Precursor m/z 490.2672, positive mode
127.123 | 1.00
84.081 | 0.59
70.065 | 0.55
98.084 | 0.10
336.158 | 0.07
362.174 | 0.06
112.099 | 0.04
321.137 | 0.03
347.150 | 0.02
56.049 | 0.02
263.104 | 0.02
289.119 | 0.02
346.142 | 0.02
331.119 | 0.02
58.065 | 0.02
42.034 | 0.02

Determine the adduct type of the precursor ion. [M+H]+. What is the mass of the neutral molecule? 489.2601. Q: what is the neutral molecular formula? C25H31N9O2. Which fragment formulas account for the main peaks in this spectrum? 336.158 C17H18N7O+; 127.123 C7H15N2+; 98.084 C5H10N2+; 84.081 C5H10N+; 70.065 C4H8N+. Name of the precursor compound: golidocitinib. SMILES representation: COc1nn(C)cc1Nc1nccc(-c2c[nH]c3c(NC(=O)C(C)N4CCN(C)CC4)cccc23)n1. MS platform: Orbitrap ID-X. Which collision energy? NCE 60%.
